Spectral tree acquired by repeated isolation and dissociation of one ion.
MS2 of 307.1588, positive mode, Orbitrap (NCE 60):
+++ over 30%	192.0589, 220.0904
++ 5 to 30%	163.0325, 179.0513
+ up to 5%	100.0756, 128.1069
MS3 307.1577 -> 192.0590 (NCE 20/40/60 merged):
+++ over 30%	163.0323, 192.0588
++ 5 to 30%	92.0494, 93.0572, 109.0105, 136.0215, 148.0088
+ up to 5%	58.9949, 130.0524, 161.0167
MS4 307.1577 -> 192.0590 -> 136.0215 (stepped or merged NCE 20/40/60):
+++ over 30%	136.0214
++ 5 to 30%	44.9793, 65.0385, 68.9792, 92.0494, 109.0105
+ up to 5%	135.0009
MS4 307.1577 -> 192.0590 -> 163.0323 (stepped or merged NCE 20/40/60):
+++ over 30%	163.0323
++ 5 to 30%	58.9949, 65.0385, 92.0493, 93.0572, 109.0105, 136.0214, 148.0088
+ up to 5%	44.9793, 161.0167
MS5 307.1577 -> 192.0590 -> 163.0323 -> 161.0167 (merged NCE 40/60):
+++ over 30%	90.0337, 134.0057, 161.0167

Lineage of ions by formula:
C15H23N4OS+ -(C6H13NO)-> C9H10N3S+ -(C2H4N2)-> C7H6NS+
C15H23N4OS+ -(C6H13NO)-> C9H10N3S+ -(CH3N)-> C8H7N2S+ -(H2)-> C8H5N2S+
- In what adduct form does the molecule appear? [M+H]+
- Give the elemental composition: C15H22N4OS
- Structural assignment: Cc1sc2ncnc(NCCCN3CCOCC3)c2c1C
